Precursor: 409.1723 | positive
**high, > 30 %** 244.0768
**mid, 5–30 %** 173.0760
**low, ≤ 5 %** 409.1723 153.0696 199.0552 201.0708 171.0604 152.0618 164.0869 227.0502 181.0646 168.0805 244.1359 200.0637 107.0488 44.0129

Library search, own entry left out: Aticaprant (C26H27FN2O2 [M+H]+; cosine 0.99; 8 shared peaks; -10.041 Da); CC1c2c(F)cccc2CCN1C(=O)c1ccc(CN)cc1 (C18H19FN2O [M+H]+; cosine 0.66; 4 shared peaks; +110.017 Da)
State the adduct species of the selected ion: [M+H]+
What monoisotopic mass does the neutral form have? 408.1649
Which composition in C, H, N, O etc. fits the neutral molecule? C24H22F2N2O2
Formula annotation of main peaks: 244.0768 C14H11FNO2+, 173.0760 C12H10F+
Notes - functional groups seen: amide, tertiary amine, benzene ring, pyrrolidine, aryl fluoride
What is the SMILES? NC(=O)c1ccc(Oc2ccc(CN3CCCC3c3cccc(F)c3)cc2)c(F)c1
Instrument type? Orbitrap ID-X
CE: NCE 20/30/60 merged
